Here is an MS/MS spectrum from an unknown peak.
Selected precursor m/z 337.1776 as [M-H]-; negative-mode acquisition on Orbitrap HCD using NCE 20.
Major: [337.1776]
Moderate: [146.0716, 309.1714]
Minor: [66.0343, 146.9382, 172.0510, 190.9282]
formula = C18H22N6O
smiles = Cc1nnnn1-c1cccc(NC(=O)C(CC(C)C)n2cccc2)c1
